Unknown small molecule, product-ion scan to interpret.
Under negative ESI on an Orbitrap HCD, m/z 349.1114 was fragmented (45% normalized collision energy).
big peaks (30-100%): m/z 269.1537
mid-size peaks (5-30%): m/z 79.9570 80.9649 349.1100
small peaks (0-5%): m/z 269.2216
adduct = [M-H]-
formula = C18H22O5S
np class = Terpenoids / Steroids / Estrane steroids
smiles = CC12CCC3c4ccc(OS(=O)(=O)O)cc4CCC3C1CCC2=O
name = Estrone sulfate
